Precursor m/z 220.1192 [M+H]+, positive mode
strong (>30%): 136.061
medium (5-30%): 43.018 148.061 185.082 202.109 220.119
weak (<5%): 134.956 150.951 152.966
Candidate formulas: C10H13N5O (-0.4 ppm), C10H21NS2 (+1.7 ppm). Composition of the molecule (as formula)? C10H13N5O. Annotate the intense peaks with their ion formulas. 202.109 C10H12N5+; 185.082 C10H9N4+; 148.061 C6H6N5+; 136.061 C5H6N5+. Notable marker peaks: 136.061 = protonated adenine. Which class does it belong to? Imidazopyrimidines. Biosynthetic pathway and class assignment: Alkaloids / Pseudoalkaloids / Purine alkaloids. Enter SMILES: CC(=CCNc1ncnc2nc[nH]c12)CO. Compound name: trans-Zeatin. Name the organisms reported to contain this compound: Zea mays, Solanum lycopersicum, Arabidopsis thaliana, Agrobacterium tumefaciens and others. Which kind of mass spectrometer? Orbitrap ID-X. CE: NCE 30.
